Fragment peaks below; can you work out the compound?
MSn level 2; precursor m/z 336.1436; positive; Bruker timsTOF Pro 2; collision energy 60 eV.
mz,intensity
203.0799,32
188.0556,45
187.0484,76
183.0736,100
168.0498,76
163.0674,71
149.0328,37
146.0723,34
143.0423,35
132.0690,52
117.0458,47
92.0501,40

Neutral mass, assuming [M+H]+: 336.1436 - 1.0073 = 335.1363 Da.
Formula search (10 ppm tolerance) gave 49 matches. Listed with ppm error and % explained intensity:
C11H22N5O5P +1.4 ppm, 87%
C16H16F3N5 +1.6 ppm, 100%
C13H17F4N5O -1.8 ppm, 100%
C10H18FN7O5 +2.9 ppm, 84%
Tied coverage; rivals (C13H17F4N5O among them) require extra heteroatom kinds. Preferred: C16H16F3N5, +1.6 ppm, RDBE 10.
Assign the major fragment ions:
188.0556 C8H7F3N2+, loss of C8H10N3
187.0484 C8H6F3N2+, loss of C8H11N3
183.0736 C9H9F2N2+, loss of C7H8FN3
163.0674 C9H8FN2+, loss of C7H9F2N3
149.0328 C5H4F3N2+, loss of C11H13N3
146.0723 C8H8N3+, loss of C8H9F3N2
143.0423 C6H5F2N2+, loss of C10H12FN3
117.0458 C7H5N2+, loss of C9H12F3N3
92.0501 C6H6N+, loss of C10H11F3N4
Which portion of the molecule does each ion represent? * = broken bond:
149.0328 *C(*)c1ncc(C(F)(F)F)[nH]1
117.0458 *c1nccc(C)c1C#N
92.0501 *c1nccc(C)c1*
These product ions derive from Cc1ccnc(N2CCCC(c3ncc(C(F)(F)F)[nH]3)C2)c1C#N, molecular formula C16H16F3N5.
